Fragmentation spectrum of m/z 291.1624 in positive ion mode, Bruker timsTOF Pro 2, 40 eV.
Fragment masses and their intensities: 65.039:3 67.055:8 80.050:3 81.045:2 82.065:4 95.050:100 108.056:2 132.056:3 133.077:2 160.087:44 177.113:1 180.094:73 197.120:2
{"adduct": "[M+H]+", "neutral_mass": "290.1543", "precursor_ion": "C15H20FN4O+", "fragments": "180.094 C9H11FN3+, 160.087 C9H10N3+, 95.050 C6H7O+", "formula": "C15H19FN4O", "smiles": "O=C(NCC1CC(F)CN1c1cccnn1)C1=CCCC1"}
